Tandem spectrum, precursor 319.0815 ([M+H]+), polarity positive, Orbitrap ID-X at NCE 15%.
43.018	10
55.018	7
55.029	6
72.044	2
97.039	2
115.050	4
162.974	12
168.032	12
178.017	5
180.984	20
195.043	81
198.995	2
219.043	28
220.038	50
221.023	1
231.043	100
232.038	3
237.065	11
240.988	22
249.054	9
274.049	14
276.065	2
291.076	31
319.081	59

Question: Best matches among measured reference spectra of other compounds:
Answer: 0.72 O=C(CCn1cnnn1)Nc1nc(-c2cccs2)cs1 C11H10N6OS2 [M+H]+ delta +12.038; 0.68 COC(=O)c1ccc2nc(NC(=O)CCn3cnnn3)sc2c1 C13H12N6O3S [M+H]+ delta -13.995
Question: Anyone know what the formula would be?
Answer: C12H11ClN8O
Question: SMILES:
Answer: O=C(CCn1cnnn1)Nc1cc(Cl)ccc1-n1cncn1
